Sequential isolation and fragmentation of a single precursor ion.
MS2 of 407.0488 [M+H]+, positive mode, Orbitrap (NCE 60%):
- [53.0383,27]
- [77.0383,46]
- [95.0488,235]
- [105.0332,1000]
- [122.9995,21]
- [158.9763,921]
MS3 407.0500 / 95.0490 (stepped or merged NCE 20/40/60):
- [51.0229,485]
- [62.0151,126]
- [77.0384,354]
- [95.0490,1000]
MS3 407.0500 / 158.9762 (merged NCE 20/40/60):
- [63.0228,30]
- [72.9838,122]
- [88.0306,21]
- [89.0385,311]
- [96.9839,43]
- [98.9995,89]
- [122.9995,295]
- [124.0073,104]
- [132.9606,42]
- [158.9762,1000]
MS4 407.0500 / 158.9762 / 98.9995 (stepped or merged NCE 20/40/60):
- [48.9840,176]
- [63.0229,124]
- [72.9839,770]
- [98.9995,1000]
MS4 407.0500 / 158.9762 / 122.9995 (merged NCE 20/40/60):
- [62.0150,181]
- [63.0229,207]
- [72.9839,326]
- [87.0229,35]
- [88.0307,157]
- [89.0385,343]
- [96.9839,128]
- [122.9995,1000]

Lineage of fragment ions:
C18H17Cl2N4OS+, minus C11H12N4OS gives C7H5Cl2+, minus C2HCl gives C5H4Cl+
C18H17Cl2N4OS+, minus C11H12N4OS gives C7H5Cl2+, minus ClH gives C7H4Cl+
Predicted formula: C18H16Cl2N4OS
Translate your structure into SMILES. c1cccc(C(=O)NCc2nnc(SCc3ccc(Cl)c(Cl)c3)n2C)c1
